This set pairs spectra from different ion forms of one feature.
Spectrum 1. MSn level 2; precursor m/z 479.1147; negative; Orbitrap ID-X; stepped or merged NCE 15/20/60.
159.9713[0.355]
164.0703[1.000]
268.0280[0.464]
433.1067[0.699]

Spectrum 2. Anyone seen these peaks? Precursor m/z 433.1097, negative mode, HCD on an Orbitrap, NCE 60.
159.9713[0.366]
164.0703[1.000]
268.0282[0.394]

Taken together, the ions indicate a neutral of 434.1165 from 479.1147 as [M+HCOO]-, 434.1170 from 433.1097 as [M-H]-.
formula: C22H24Cl2N2O3
smiles: O=C(Nc1ccc(Cl)c(Cl)c1)C1CCC(N2C(=O)C3C4CCC(C4)C3C2=O)CC1
